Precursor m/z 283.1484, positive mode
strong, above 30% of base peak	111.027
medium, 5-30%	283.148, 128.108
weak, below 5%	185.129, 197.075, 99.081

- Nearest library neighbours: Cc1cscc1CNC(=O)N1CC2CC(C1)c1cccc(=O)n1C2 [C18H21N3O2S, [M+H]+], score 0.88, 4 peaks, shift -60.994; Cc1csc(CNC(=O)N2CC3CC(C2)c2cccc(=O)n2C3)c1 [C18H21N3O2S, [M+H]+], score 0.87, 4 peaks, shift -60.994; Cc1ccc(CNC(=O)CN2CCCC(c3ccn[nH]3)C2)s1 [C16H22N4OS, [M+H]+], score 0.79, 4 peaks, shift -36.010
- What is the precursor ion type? [M+H]+
- Possible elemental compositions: C7H22N8S2 (+0.8 ppm), C9H17F3N6O (-1.7 ppm), C14H22N2O2S (+3.3 ppm), C11H21ClF2N4 (-4.1 ppm), C7H19FN8OS (+8.7 ppm); 22 CHNOPSFCl formulas within 10 ppm
- Give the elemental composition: C14H22N2O2S
- Major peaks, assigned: 185.129 C9H17N2O2+, 128.108 C7H14NO+, 111.027 C6H7S+
- Groups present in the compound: amide; secondary amine; thiophene
- Structure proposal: c1cc(C)c(CNC(=O)CNC2CCOCC2C)s1
- MS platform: Bruker timsTOF Pro 2
- CE: 20 eV
- Collision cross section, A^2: 173.0
